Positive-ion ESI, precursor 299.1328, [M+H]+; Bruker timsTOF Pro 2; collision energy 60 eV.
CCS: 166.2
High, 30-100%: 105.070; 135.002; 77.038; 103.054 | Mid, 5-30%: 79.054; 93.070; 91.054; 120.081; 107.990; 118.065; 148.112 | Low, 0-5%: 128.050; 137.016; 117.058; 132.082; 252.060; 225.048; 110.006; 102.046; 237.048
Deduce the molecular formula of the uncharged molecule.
C16H18N4S
Compound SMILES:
c1cccc(CN(C)C)c1CNc1ncnc2ccsc12
